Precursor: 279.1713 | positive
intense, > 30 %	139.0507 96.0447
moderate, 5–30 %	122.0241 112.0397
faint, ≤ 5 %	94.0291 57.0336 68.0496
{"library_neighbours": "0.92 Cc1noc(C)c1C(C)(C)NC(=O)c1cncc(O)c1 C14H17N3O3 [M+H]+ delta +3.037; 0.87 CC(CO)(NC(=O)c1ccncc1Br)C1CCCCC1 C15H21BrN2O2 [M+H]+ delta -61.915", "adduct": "[M+H]+", "candidate_formulas": "C13H27O4P (-2.4 ppm), C15H22N2O3 (+3.5 ppm), C13H24F2N2S (+4.3 ppm); 6 CHNOPSFCl formulas within 5 ppm", "formula": "C15H22N2O3", "fragments": "139.0507 C6H7N2O2+; 122.0241 C6H4NO2+; 96.0447 C5H6NO+", "smiles": "CC(C)Oc1cncc(C(=O)NC2(C)CCCOC2)c1", "instrument": "Orbitrap ID-X", "collision_energy": "60% (normalized)"}
